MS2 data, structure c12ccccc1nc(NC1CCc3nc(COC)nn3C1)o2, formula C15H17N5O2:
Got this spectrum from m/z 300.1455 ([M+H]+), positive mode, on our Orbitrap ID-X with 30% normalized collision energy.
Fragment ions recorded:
strong (>30%): 134.071 [C7H8N3+]
medium (5-30%): 268.120 [C14H14N5O+] 152.082 [C7H10N3O+]
